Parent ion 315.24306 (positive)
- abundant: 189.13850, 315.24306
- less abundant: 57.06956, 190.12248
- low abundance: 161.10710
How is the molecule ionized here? [M+H]+
Candidate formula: C20H30N2O
Fragment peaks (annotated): 189.13850 C12H17N2+; 57.06956 C4H9+
Rings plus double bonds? 7
Which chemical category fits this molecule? Organic nitrogen compounds > Organonitrogen compounds > N-arylamides
Which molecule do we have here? N-{1H,2H,3H,5H,6H,7H,8H-CYCLOPENTA[B]QUINOLIN-9-YL}-2-PROPYLPENTANAMIDE
Molecular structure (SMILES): C(CCC)(CCC)C(=O)Nc1c2c(nc3c1CCC3)CCCC2
Instrument: Orbitrap ID-X
CE: stepped or merged NCE 20/45/60
